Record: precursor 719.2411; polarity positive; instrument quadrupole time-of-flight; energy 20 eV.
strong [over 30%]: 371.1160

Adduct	[2M+Na]+
Formula	C16H20N4O3S
Rdbe	9
